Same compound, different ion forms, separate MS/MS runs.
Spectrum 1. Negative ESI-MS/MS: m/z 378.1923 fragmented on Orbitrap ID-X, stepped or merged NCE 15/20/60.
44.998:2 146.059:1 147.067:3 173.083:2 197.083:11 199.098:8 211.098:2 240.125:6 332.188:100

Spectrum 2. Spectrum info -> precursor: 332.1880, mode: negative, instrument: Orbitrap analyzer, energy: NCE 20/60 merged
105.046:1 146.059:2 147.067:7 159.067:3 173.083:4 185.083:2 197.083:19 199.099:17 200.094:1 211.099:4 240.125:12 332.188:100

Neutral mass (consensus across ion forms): 333.1941 from 378.1923 as [M+HCOO]-, 333.1953 from 332.1880 as [M-H]-
Q: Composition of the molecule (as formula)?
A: C20H23N5
Q: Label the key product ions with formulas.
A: from the [M+HCOO]- precursor, 332.188 C20H22N5-, 240.125 C13H14N5-, 199.098 C11H11N4-, 197.083 C11H9N4-, 147.067 C7H7N4-
Q: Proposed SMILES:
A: Cc1cc2ncnc(N3CC4CN(Cc5ccccc5)CC4C3)c2[nH]1
